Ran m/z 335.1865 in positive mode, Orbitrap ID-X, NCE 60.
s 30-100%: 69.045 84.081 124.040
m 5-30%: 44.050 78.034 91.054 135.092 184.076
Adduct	[M+H]+
Formula	C20H22N4O
Smiles	O=C(c1ccc(Cc2ccccc2)[nH]1)N1CCCCC1c1ncc[nH]1
